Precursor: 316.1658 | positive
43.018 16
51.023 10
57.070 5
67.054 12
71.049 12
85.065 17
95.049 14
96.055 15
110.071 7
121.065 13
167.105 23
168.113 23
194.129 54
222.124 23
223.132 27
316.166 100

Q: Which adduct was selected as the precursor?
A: [M+H]+
Q: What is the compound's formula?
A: C17H21N3O3
Q: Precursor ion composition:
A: C17H22N3O3+
Q: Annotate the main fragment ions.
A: 222.124 C11H16N3O2+; 194.129 C10H16N3O+; 168.113 C8H14N3O+; 167.105 C8H13N3O+; 96.055 C4H6N3+; 95.049 C6H7O+; 85.065 C5H9O+; 43.018 C2H3O+
Q: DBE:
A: 9
Q: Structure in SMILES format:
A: C(=O)(Nc1cnn(CC2CCCO2)c1)C(C)Oc1ccccc1
Q: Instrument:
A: Orbitrap ID-X, MSn scans merged into one pseudo-MS2
Q: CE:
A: stepped or merged NCE 20/30/40/60
